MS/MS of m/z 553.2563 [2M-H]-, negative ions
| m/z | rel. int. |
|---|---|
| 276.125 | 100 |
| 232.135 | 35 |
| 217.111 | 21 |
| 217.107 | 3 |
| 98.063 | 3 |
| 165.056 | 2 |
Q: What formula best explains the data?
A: C15H19NO4
Q: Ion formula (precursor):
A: C30H37N2O8-
Q: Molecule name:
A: 4-[2-(cyclobutylformamido)ethyl]-3-methoxybenzoic acid
Q: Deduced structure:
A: COc1cc(C(=O)O)ccc1CCNC(=O)C1CCC1
Q: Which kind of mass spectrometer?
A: Bruker timsTOF Pro 2
Q: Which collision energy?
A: 20/40/60 eV combined
Q: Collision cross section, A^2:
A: 229.4
